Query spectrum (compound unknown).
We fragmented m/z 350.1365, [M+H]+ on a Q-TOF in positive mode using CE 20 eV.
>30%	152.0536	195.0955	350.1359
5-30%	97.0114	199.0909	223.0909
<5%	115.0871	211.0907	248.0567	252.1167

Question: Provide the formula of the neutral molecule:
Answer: C17H23N3OS2
Question: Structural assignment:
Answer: CN(CC(=O)N(C)Cc1cccs1)Cc1nc2c(s1)CCCC2
